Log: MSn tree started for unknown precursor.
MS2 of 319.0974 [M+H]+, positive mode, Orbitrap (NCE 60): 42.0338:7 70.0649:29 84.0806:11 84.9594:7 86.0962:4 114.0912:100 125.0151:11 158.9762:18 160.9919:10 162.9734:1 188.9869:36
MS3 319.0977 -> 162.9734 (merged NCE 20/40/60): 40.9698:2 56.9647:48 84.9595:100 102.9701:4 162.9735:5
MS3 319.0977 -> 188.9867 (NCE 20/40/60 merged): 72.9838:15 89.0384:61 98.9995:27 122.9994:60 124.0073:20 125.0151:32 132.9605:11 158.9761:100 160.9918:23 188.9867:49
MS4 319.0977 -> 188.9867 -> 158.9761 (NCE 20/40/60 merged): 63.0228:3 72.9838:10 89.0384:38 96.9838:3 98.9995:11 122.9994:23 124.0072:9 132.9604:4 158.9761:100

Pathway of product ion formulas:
C14H21Cl2N2O2+ -(C6H14N2O)-> C8H7Cl2O+ -(CH2O)-> C7H5Cl2+
Q: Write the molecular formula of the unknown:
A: C14H20Cl2N2O2
Q: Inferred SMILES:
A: COc1c(Cl)cc(Cl)cc1CNCCN1CCOCC1
